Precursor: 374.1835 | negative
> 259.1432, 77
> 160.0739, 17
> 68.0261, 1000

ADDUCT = [M+HCOO]-
NEUTRAL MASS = 329.1852
CANDIDATE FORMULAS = C17H23N5O2 (+0.4 ppm), C17H31NOS2 (+1.8 ppm), C9H27N7O4S (+2.4 ppm), C14H24FN5O3 (-3.1 ppm); 26 CHNOPSFCl formulas within 10 ppm
FORMULA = C17H23N5O2
NAME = N-(butan-2-yl)-3-{[3-(1H-1,2,4-triazol-1-yl)propanamido]methyl}benzamide
SMILES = CCC(C)NC(=O)c1cccc(CNC(=O)CCn2cncn2)c1
INSTRUMENT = Bruker timsTOF Pro 2
COLLISION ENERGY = 40 eV
CCS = 189.3
